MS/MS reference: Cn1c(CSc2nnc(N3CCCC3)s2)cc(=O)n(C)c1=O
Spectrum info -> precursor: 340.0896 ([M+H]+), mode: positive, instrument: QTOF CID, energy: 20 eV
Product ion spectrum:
>30%: 340.0898 [C13H18N5O2S2+]	186.0161 [C6H8N3S2+]	114.0374
5-30%: 82.0653
<5%: 156.0594 [C6H10N3S+]	168.0597	188.0117	185.0377 [C7H9N2O2S+]	307.1091	161.0206	283.0682	244.0228	281.1077
CCS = 168.0
